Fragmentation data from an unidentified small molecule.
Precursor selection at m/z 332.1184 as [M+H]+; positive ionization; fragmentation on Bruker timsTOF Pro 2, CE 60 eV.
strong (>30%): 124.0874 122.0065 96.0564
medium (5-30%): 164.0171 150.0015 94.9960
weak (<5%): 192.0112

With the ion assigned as [M+H]+, the free molecule has mass 332.1184 - 1.0073 = 331.1111.
Within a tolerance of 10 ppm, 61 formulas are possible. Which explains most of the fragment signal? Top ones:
C9H16F3N5O5 +2.3 ppm, 100%
C15H17N5O2S +2.5 ppm, 100%
C11H17N5O7 -5.1 ppm, 100%
C10H18ClN9S +5.1 ppm, 100%
Explained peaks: C15H17N5O2S ties C11H17N5O7. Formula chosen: C15H17N5O2S (+2.5 ppm, RDBE 10).
Here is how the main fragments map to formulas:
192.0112 C9H6NO2S+, loss of C6H12N4
164.0171 C8H6NOS+, loss of C7H12N4O
150.0015 C7H4NOS+, loss of C8H14N4O
124.0874 C6H10N3+, loss of C9H8N2O2S
122.0065 C6H4NS+, loss of C9H14N4O2
96.0564 C4H6N3+, loss of C11H12N2O2S
Substructures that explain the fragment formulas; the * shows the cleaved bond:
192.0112 *C(=O)c1nc(-c2cccs2)oc1C
164.0171 *c1nc(-c2cccs2)oc1C
150.0015 *c1nc(-c2cccs2)oc1*
124.0874 *CCc1nncn1CC
Identification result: N-[2-(4-ethyl-4H-1,2,4-triazol-3-yl)ethyl]-5-methyl-2-(thiophen-2-yl)-1,3-oxazole-4-carboxamide (C15H17N5O2S) with SMILES CCn1cnnc1CCNC(=O)c1nc(-c2cccs2)oc1C.
Other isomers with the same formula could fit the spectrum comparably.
